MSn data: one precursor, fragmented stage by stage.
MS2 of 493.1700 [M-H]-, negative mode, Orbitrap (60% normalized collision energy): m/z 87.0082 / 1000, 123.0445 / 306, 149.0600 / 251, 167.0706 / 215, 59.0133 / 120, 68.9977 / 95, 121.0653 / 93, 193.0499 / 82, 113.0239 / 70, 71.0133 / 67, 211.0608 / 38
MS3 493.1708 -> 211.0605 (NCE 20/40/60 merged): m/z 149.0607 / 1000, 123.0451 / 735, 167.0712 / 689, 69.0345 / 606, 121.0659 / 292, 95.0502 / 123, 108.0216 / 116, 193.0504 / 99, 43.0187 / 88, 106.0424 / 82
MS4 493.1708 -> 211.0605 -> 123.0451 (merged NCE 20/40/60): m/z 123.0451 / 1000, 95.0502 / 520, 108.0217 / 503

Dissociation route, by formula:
C24H29O11- -(C14H18O6)-> C10H11O5- -(C3H4O3)-> C7H7O2-
Question: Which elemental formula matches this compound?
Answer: C24H30O11
Question: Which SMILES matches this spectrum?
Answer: CC1C(=O)CC2C(C(=O)OCCc3ccc(O)cc3)=COC(OC3OC(CO)C(O)C(O)C3O)C12
Question: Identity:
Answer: Syringopicroside
